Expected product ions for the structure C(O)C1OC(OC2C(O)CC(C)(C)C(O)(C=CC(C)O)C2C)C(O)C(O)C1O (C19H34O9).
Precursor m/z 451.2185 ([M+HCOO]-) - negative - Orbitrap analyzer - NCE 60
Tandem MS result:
strong (>30%) at m/z 44.998 [CHO2-]; 59.013 [C2H3O2-].
medium (5-30%) at m/z 71.013 [C3H3O2-]; 89.024 [C3H5O3-]; 124.017 [C6H4O3-]; 125.024 [C6H5O3-].
